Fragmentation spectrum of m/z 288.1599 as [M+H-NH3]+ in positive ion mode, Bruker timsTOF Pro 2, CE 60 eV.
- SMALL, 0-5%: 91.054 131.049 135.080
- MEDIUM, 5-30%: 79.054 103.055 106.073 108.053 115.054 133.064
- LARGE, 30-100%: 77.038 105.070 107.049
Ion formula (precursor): C17H22NO3+. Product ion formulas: 107.049 C7H7O+; 105.070 C8H9+; 77.038 C6H5+. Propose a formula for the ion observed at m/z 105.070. C8H9+. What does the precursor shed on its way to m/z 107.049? C10H15NO2. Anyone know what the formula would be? C17H24N2O3. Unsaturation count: 7. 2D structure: CCOc1ccc(CC(CNC(=O)C2CCC2)C(N)=O)cc1.
